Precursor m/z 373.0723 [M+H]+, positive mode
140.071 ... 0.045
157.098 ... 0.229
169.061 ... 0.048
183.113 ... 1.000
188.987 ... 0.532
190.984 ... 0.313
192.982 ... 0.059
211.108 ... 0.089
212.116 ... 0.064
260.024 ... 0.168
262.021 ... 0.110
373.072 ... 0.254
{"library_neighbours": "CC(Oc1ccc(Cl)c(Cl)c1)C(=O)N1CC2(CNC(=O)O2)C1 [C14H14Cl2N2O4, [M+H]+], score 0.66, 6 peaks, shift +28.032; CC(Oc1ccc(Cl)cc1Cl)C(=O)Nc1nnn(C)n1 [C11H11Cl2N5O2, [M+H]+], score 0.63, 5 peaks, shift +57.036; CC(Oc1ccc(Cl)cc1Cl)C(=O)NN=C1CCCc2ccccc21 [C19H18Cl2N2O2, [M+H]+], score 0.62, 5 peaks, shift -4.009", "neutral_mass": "372.0644", "formula": "C16H18Cl2N2O4", "fragments": "188.987 C8H7Cl2O+; 183.113 C9H15N2O2+; 157.098 C7H13N2O2+", "smiles": "CC(Oc1ccc(Cl)cc1Cl)C(=O)NC1CC(=O)N(C(C)C)C1=O", "name": "2-(2,4-dichlorophenoxy)-N-[2,5-dioxo-1-(propan-2-yl)pyrrolidin-3-yl]propanamide", "instrument": "Bruker timsTOF Pro 2", "collision_energy": "20 eV", "ccs": "185.1"}
